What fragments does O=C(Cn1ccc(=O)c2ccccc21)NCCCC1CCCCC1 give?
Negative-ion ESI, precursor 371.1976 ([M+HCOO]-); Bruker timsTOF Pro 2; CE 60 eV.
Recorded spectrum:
strong (>30%): 102.035 128.050 [C9H6N-] 144.045 [C9H6NO-] 157.052 158.061 [C10H8NO-]
medium (5-30%): 103.055 130.067 [C9H8N-]
weak (<5%): 77.041 105.037 159.069 [C10H9NO-]
Ion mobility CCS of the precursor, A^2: 193.3
